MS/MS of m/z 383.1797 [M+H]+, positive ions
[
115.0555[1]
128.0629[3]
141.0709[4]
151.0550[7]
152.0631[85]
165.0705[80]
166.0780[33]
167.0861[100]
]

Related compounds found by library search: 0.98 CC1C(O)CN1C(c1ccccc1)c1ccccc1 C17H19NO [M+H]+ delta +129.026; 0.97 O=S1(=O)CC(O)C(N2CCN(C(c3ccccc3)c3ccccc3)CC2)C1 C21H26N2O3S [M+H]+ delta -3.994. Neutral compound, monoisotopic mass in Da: 382.1715. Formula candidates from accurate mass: C22H26N2O2S (+2.4 ppm), C19H22N6O3 (-7.6 ppm), C19H28Cl2N4 (+8.7 ppm); 90 CHNOPSFCl formulas within 10 ppm. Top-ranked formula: C22H26N2O2S. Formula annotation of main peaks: 167.0861 C13H11+; 166.0780 C13H10+; 165.0705 C13H9+. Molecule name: 2-[(diphenylmethyl)sulfanyl]-N-[3-oxo-3-(pyrrolidin-1-yl)propyl]acetamide. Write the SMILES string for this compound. c1ccc(C(SCC(=O)NCCC(=O)N2CCCC2)c2ccccc2)cc1. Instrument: Bruker timsTOF Pro 2. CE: 60 eV. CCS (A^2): 194.5.
